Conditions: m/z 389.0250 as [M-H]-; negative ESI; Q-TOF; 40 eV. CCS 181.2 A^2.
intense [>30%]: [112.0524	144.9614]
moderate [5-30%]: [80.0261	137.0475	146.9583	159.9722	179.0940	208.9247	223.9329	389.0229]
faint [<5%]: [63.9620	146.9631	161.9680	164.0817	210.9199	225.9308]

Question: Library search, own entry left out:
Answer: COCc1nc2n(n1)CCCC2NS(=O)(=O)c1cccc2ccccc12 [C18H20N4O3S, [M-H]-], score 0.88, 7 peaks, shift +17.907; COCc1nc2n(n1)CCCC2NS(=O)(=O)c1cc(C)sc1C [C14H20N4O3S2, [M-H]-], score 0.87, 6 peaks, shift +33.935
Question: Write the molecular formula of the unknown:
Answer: C14H16Cl2N4O3S
Question: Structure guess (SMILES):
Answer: COCc1nc2n(n1)CCCC2NS(=O)(=O)c1cc(Cl)ccc1Cl
